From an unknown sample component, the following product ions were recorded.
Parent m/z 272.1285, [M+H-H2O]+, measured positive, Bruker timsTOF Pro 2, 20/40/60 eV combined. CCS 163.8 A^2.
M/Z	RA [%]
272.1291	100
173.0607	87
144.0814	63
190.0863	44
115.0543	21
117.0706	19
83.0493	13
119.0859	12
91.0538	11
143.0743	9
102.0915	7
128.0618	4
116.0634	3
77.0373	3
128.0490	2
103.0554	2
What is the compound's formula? C16H19NO4
Functional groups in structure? amide, alcohol, benzene ring, furan
Assigned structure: Cc1c(C(=O)NC2CC(O)C(O)C2)oc2c(C)cccc12
